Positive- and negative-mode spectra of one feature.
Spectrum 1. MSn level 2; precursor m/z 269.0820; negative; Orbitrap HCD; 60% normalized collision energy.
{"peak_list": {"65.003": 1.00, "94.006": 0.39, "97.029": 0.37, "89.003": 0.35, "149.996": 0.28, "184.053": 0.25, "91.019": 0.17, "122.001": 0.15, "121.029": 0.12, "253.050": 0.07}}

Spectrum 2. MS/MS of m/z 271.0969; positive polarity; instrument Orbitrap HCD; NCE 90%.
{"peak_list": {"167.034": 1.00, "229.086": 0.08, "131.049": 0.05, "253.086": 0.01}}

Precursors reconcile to 270.0893 from 269.0820 as [M-H]-; 270.0896 from 271.0969 as [M+H]+.
Give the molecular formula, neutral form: C16H14O4. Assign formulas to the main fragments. from the [M-H]- precursor, 184.053 C12H8O2-, 149.996 C7H2O4-, 97.029 C5H5O2-, 94.006 C5H2O2-, 89.003 C6HO-. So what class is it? O-methylated flavonoids. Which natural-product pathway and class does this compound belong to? Shikimates and Phenylpropanoids; Flavonoids. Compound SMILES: COc1cc(O)cc2c1C(=O)CC(c1ccccc1)O2. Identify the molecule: Alpinetin. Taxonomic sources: Boesenbergia rotunda, Alpinia mutica and 13 more.
